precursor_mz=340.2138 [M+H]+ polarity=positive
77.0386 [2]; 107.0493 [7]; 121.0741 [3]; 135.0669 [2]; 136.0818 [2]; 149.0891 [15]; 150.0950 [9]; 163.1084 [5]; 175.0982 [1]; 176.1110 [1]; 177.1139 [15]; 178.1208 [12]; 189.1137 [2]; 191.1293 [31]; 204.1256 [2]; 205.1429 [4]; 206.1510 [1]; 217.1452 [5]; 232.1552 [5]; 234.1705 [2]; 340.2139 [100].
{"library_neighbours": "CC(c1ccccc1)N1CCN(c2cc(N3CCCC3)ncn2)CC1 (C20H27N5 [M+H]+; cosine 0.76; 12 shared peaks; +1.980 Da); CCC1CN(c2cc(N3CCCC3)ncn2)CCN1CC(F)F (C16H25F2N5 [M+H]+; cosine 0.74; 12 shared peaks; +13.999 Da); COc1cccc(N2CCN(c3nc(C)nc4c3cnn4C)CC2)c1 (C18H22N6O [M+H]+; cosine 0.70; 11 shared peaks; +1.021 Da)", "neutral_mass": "339.2059", "formula": "C19H25N5O", "rdbe": "10", "name": "3-({4-[6-(pyrrolidin-1-yl)pyrimidin-4-yl]piperazin-1-yl}methyl)phenol", "smiles": "N1(Cc2cccc(O)c2)CCN(c2cc(N3CCCC3)ncn2)CC1", "instrument": "Bruker timsTOF Pro 2", "collision_energy": "20/40/60 eV combined", "ccs": "192.8"}
